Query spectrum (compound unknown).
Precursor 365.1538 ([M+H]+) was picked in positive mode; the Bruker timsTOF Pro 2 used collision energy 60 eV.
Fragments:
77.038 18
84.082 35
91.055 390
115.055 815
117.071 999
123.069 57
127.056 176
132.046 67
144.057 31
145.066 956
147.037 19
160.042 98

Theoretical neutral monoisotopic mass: 364.1457. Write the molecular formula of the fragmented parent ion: C18H25N2O4S+. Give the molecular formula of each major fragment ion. 145.066 C10H9O+, 117.071 C9H9+, 115.055 C9H7+. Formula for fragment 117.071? C9H9+. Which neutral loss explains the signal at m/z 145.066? C8H16N2O3S. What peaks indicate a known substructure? 84.082 = tetrahydropyridinium (piperidine type). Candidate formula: C18H24N2O4S. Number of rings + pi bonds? 8. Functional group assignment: amide, sulfonamide, benzene ring, piperidine, furan. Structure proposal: CCS(=O)(=O)N1CCC(C(=O)NC(C)c2cc3ccccc3o2)CC1. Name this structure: N-[1-(1-benzofuran-2-yl)ethyl]-1-(ethanesulfonyl)piperidine-4-carboxamide.
